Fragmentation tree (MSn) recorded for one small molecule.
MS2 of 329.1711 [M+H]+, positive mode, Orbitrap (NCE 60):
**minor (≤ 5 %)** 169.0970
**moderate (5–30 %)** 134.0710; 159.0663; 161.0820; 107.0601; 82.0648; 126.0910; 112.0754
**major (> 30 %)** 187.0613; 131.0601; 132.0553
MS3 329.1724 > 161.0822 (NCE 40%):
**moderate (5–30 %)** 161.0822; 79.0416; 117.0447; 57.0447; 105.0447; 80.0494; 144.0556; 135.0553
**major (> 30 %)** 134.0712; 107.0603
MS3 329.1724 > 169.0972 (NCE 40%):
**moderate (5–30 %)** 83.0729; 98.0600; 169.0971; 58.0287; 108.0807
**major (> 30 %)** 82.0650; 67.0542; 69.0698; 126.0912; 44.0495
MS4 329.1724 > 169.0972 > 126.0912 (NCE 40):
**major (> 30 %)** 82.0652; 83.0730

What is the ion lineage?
C16H21N6O2+ -(C8H12N2O2)-> C8H9N4+
C16H21N6O2+ -(C8H8N4)-> C8H13N2O2+ -(CHNO)-> C7H12NO+
- Molecular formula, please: C16H20N6O2
- Which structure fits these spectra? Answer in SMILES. CN1CC(CCNC(=O)Nc2cnn(-c3ccncc3)c2)CC1=O
